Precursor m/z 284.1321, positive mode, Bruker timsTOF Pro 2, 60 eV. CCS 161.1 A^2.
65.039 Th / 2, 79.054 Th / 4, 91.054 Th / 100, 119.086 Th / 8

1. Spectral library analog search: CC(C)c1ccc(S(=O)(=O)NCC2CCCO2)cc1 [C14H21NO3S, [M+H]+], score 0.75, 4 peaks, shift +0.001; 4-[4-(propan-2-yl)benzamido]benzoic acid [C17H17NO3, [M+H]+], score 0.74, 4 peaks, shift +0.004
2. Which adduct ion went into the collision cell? [M+H]+
3. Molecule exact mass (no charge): 283.1242
4. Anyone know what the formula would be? C14H21NO3S
5. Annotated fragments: 119.086 C9H11+; 79.054 C6H7+
6. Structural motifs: amide, sulfone, benzene ring
7. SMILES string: CC(C)(C(=O)NCCCS(C)(=O)=O)c1ccccc1
